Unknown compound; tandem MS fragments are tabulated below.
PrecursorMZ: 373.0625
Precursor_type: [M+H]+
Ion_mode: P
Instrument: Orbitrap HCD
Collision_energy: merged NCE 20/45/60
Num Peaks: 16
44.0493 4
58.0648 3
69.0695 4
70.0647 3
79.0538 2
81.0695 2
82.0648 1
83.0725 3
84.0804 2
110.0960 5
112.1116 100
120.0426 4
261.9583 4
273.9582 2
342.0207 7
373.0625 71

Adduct [M+H]+ -> M = 373.0625 - 1.0073 = 372.0552 Da
Elemental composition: C12H17IN6, -1.9 ppm, RDBE 7.
With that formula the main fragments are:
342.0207 C11H13IN5+, loss of methylamine (CH5N)
112.1116 C7H14N+, loss of C5H4IN5
110.0960 C7H12N+, loss of C5H6IN5
69.0695 C5H9+, loss of C7H9IN6
44.0493 C2H6N+, loss of C10H12IN5
We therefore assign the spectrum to CN1CCC(Cn2nc(I)c3c(N)ncnc32)CC1, a compound of formula C12H17IN6.
